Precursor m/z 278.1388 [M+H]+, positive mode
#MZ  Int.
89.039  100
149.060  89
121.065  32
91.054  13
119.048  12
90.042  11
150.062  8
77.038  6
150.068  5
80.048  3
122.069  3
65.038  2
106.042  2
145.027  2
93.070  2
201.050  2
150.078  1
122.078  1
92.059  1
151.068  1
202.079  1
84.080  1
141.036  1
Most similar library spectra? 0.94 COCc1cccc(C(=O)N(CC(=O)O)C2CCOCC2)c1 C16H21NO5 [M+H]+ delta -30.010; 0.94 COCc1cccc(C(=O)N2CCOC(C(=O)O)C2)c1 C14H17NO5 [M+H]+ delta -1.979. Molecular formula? C15H19NO4. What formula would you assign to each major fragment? 150.068 C9H10O2+, 149.060 C9H9O2+, 121.065 C8H9O+, 119.048 C8H7O+, 91.054 C7H7+, 89.039 C7H5+, 77.038 C6H5+. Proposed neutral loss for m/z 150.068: C6H10NO2. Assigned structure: COCc1cccc(C(=O)N(C2CC2)C(C)C(=O)O)c1. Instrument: Bruker timsTOF Pro 2. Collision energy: 40 eV. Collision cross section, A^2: 162.5.
